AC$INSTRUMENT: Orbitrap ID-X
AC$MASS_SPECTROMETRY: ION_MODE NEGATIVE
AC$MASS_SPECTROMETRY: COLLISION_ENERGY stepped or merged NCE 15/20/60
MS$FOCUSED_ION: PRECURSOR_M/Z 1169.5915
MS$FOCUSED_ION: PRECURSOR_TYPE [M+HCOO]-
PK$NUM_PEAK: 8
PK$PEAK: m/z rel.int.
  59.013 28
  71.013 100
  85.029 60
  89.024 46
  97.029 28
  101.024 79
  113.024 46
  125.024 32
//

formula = C54H92O24
smiles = CC(CCC(OC1OC(COC2OC(CO)C(O)C(O)C2O)C(O)C(O)C1OC1OC(CO)C(O)C(O)C1O)C(C)(C)O)C1CCC2(C)C3CC=C4C(CCC(OC5OC(CO)C(O)C(O)C5O)C4(C)C)C3(C)C(O)CC12C
name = Siamenoside I
main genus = Siraitia
